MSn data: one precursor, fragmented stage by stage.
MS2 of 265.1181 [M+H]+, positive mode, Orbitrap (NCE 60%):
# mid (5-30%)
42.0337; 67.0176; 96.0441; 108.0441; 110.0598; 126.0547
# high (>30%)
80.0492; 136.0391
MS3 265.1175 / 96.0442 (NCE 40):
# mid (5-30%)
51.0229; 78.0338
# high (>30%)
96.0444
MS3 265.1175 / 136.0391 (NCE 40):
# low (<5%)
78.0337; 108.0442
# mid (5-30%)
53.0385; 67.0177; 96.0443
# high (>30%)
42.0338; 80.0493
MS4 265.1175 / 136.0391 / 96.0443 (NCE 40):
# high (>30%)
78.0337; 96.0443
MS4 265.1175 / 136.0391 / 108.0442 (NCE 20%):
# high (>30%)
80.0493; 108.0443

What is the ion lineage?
C13H17N2O4+, minus C8H11NO3 gives C5H6NO+
C13H17N2O4+, minus C6H11NO2 gives C7H6NO2+, minus C2O gives C5H6NO+
C13H17N2O4+, minus C6H11NO2 gives C7H6NO2+, minus CO gives C6H6NO+
formula	C13H16N2O4
smiles	O=c1cc(C(=O)N2CCCC(C(=O)O)C2)ccn1C
